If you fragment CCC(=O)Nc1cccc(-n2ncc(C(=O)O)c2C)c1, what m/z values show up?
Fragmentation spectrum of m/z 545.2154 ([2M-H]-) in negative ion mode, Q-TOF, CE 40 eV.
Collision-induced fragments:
tall (>30%): 228.1140; 272.1046 | medium (5-30%): 163.0877 | short (<5%): 172.0878
